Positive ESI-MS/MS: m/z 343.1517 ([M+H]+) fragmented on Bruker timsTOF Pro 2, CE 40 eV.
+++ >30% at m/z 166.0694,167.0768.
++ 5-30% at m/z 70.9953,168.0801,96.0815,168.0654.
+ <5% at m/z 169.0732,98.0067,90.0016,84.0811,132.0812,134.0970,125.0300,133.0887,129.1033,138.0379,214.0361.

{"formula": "C16H26N2O2S2", "smiles": "CCC(C)(C)NC(=O)CS(=O)Cc1csc(C2CCCC2)n1", "name": "2-[(2-cyclopentyl-1,3-thiazol-4-yl)methanesulfinyl]-N-(2-methylbutan-2-yl)acetamide"}
